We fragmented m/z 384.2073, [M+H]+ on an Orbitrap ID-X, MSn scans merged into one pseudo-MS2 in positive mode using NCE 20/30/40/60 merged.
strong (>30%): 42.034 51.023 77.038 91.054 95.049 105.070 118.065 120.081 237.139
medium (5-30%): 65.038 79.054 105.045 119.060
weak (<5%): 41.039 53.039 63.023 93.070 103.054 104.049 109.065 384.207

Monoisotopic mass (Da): 383.1998
Candidate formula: C25H25N3O
Which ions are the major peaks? 237.139 C16H17N2+; 120.081 C8H10N+; 119.060 C7H7N2+; 118.065 C8H8N+; 105.070 C8H9+; 91.054 C7H7+; 77.038 C6H5+; 42.034 C2H4N+
Single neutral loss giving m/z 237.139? C9H9NO
SMILES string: CC(=NN1C(=O)CN(Cc2ccccc2)C1c1ccc(C)cc1)c1ccccc1
Chemical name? 1-benzyl-2-(4-methylphenyl)-3-[(1-phenylethylidene)amino]-4-imidazolidinone
